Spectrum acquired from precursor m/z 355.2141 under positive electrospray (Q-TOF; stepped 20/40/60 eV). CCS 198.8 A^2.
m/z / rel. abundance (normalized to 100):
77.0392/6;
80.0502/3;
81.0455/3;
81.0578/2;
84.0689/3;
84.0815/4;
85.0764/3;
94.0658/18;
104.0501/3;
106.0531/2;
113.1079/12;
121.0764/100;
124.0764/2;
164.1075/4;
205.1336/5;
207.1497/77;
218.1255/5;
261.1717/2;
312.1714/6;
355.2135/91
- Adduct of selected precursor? [M+H]+
- Which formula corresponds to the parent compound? C20H26N4O2
- Structure, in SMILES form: O=C(C1CCc2[nH]ncc2C1)N1CCN(CCOc2ccccc2)CC1
